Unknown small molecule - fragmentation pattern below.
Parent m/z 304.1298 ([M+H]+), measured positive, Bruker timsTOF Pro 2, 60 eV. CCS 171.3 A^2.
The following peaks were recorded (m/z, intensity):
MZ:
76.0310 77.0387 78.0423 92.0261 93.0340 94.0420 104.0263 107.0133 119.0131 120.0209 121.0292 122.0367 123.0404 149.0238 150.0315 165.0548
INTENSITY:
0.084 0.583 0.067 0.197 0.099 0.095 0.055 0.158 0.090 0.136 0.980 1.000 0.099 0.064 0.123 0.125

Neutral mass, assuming [M+H]+: 304.1298 - 1.0073 = 303.1225 Da.
Only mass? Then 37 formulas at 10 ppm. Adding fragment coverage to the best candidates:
C15H17N3O4 +2.0 ppm, 100%
C13H19F2N3OS +2.8 ppm, 98%
C10H18ClN7O2 +4.9 ppm, 98%
C9H18N7O3P +5.4 ppm, 100%
C10H15F2N7O2 -9.9 ppm, 98%
Fragment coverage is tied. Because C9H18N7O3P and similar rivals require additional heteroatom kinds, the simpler C15H17N3O4 is chosen (+2.0 ppm; RDBE 9).
So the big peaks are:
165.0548 C9H9O3+, loss of C6H9N3O
150.0315 C6H4N3O2+, loss of C9H14O2
122.0367 C5H4N3O+, loss of C10H14O3
121.0292 C7H5O2+, loss of C8H13N3O2
120.0209 C5H2N3O+, loss of C10H16O3
92.0261 C4H2N3+, loss of C11H16O4
77.0387 C6H5+, loss of C9H13N3O4; phenyl
On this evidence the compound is N-[(3-cyclopropyl-1,2,4-oxadiazol-5-yl)methyl]-2,3-dimethoxybenzamide (C15H17N3O4), SMILES COc1cccc(C(=O)NCc2nc(C3CC3)no2)c1OC.
